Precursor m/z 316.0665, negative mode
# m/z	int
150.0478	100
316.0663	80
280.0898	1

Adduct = [M-H]-
Formula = C16H13ClFN3O
Fragments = 150.0478 C7H5FN3-
Smiles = O=C(CCc1ccccc1Cl)Nc1nc2ccc(F)cc2[nH]1
Name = 3-(2-chlorophenyl)-N-(6-fluoro-1H-1,3-benzodiazol-2-yl)propanamide
Instrument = Bruker timsTOF Pro 2
Collision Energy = 20 eV
Ccs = 170.1
